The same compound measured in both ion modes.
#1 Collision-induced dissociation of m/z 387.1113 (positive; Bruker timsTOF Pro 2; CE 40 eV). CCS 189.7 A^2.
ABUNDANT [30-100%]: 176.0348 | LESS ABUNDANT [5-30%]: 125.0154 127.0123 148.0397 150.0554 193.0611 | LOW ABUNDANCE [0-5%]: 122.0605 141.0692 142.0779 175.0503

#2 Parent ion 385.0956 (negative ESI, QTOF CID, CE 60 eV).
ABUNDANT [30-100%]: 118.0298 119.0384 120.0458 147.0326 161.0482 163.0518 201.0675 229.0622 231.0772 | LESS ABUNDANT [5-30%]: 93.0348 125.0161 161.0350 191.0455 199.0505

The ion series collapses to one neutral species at 386.1040 from 387.1113 as [M+H]+; 386.1029 from 385.0956 as [M-H]-.
What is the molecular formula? C20H19ClN2O4
Identify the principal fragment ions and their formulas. from the [M-H]- precursor, 231.0772 C12H11N2O3-, 229.0622 C12H9N2O3-, 201.0675 C11H9N2O2-, 163.0518 C8H7N2O2-, 118.0298 C7H4NO-
Give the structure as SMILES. O=C1COc2cc(C(=O)NC3(Cc4ccc(Cl)cc4)CCOC3)ccc2N1
Title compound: N-{3-[(4-chlorophenyl)methyl]oxolan-3-yl}-3-oxo-3,4-dihydro-2H-1,4-benzoxazine-7-carboxamide
